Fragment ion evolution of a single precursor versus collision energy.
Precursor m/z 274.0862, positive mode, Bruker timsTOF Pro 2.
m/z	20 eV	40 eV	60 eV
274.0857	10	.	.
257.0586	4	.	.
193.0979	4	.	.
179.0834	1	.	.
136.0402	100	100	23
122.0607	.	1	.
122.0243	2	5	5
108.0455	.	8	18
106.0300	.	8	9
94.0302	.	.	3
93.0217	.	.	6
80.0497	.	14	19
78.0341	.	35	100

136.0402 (C7H6NO2+) rules the low-energy spectrum, and 78.0341 (C5H4N+) rules the high-energy one.
Which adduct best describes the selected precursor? [M+H]+
Which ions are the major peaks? 136.0402 C7H6NO2+, 108.0455 C6H6NO+, 80.0497 C5H6N+, 78.0341 C5H4N+
Proposed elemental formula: C10H15N3O4S
Assigned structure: COc1ncccc1C(=O)NCC(C)S(N)(=O)=O
